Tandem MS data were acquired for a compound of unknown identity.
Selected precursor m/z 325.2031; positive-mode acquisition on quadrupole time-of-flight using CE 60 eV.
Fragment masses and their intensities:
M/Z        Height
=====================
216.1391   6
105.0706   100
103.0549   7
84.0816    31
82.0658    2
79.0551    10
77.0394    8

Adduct [M+H]+ -> M = 325.2031 - 1.0073 = 324.1958 Da
Formula: C19H24N4O, +2.5 ppm, RDBE 10 (one of 24 candidates at 10 ppm).
Which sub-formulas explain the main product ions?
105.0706 C8H9+, loss of C11H16N4O
103.0549 C8H7+, loss of C11H18N4O
84.0816 C5H10N+, loss of C14H15N3O
79.0551 C6H7+, loss of C13H18N4O
77.0394 C6H5+, loss of C13H20N4O; phenyl
It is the C19H24N4O compound drawn as Cc1ccccc1CC(=O)N1CCCC1Cn1cc(C2CC2)nn1.
